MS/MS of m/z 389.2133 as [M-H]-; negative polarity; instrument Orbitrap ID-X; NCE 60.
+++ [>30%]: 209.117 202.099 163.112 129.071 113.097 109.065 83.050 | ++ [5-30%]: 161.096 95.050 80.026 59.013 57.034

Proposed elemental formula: C20H32F2O5. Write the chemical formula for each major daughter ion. 209.117 C12H17O3-, 202.099 C13H14O2-, 163.112 C11H15O-, 161.096 C11H13O-, 113.097 C7H13O-, 109.065 C7H9O-, 83.050 C5H7O-, 57.034 C3H5O-. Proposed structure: CCCCC(F)(F)C(=O)CCC1C(O)CC(=O)C1CCCCCCC(=O)O. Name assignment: Prostan-1-oic acid, 16,16-difluoro-11-hydroxy-9,15-dioxo-, (11alpha)-.
